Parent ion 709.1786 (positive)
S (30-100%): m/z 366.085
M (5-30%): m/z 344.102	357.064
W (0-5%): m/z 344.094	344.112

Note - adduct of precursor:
[2M+Na]+
Uncharged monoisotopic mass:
343.0944
Formula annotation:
C15H13F4N3O2
Instrument:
Bruker timsTOF Pro 2
Collision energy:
stepped 20/40/60 eV
Collision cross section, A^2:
242.4
